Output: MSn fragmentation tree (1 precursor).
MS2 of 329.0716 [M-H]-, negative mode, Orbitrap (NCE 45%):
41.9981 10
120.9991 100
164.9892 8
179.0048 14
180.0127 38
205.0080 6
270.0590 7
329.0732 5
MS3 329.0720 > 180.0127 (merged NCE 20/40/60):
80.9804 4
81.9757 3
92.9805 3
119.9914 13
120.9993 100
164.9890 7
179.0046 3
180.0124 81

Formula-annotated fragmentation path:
C15H13N4O3S- -(C7H7N3O)-> C8H6NO2S-
formula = C15H14N4O3S
smiles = COC(=O)c1cc2[nH]c(C(=O)N3Cc4cnn(C)c4C3)cc2s1
